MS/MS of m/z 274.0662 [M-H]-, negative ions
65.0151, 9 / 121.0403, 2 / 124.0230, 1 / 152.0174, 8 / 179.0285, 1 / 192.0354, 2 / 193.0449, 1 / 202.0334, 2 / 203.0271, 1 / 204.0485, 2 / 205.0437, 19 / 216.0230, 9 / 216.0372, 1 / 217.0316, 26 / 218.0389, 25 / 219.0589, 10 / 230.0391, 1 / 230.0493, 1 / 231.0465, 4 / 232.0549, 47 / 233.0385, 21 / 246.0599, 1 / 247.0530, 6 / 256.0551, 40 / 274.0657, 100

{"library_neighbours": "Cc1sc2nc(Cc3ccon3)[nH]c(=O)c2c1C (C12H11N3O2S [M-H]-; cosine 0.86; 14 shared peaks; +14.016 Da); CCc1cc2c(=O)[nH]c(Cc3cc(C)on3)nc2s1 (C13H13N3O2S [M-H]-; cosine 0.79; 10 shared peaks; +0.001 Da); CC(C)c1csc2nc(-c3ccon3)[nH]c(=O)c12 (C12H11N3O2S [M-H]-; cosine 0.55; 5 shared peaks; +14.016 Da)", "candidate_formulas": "C13H13N3O2S (+2.3 ppm), C8H14ClN7S (+5.4 ppm), C10H11F2N3O4 (+6.2 ppm), C7H16Cl2FN5O (+6.8 ppm), C15H14ClNO2 (+7.9 ppm); 34 CHNOPSFCl formulas within 10 ppm", "formula": "C13H13N3O2S", "precursor_ion": "C13H12N3O2S-", "smiles": "Cc1cc(Cc2nc3sc(C)c(C)c3c(=O)[nH]2)no1", "instrument": "Bruker timsTOF Pro 2", "collision_energy": "stepped 20/40/60 eV", "ccs": "166.6"}
